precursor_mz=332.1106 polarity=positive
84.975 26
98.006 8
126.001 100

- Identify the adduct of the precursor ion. [M+H]+
- What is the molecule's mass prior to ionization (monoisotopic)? 331.1024
- Candidate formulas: C12H21Cl2F2N3O (+1.1 ppm), C8H16F3N7O2S (-1.5 ppm), C13H21N3O3S2 (+2.7 ppm), C15H22ClNO3S (+7.3 ppm), C13H24ClF2NS2 (+8.0 ppm); 62 CHNOPSFCl formulas within 10 ppm
- State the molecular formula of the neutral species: C13H21N3O3S2
- Determine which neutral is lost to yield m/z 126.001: C8H18N2O2S
- Which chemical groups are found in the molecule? amide; sulfonamide; piperidine
- Enter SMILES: CCS(=O)(=O)N(C)C1CCN(C(=O)c2csnc2C)CC1
- MS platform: Bruker timsTOF Pro 2
- Collision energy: 60 eV
- Collision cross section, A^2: 171.7
